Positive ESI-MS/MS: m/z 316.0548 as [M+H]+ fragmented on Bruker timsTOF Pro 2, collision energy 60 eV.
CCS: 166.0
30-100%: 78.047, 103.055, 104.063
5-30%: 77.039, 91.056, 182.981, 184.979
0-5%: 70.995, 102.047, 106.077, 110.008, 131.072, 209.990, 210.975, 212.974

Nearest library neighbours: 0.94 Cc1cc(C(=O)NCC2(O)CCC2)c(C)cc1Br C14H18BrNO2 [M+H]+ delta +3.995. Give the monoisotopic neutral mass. 315.0470. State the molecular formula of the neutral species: C13H18BrNO3. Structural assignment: Cc1cc(C(=O)NC(C)(CO)CO)c(C)cc1Br.
